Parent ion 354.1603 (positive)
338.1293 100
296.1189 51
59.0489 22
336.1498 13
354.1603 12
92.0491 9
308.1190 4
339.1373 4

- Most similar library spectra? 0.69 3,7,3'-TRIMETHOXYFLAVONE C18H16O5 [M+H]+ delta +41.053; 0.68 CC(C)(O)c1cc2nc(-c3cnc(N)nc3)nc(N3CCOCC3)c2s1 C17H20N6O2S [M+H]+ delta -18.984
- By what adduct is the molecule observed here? [M+H]+
- Candidate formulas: C23H19N3O (+0.6 ppm), C14H25ClFN3O4 (+3.6 ppm), C13H20FN9S (-4.6 ppm), C11H23N5O8 (-4.6 ppm), C16H16FN9 (+5.0 ppm); 29 CHNOPSFCl formulas within 5 ppm
- Proposed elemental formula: C23H19N3O
- The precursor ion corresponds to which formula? C23H20N3O+
- For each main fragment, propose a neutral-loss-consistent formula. 339.1373 C22H17N3O+; 338.1293 C22H16N3O+; 336.1498 C23H18N3+; 308.1190 C21H14N3+; 296.1189 C20H14N3+; 59.0489 C3H7O+
- Assigned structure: CC(C)(O)c1ccc2c(c1)ncn2-c1cccc(-c2ccccc2C#N)c1
- MS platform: Orbitrap ID-X
- Which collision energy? NCE 60%
